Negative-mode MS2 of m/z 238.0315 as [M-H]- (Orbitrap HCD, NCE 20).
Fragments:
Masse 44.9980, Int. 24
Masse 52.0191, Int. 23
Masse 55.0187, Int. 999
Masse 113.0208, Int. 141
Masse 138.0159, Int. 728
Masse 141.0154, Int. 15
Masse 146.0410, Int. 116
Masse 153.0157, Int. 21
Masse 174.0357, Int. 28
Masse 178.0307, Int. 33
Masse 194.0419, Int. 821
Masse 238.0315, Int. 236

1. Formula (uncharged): C11H7F2NO3
2. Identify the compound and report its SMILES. O=C(O)Cc1coc(-c2ccc(F)c(F)c2)n1
3. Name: 2-[2-(3,4-difluorophenyl)-1,3-oxazol-4-yl]acetic acid
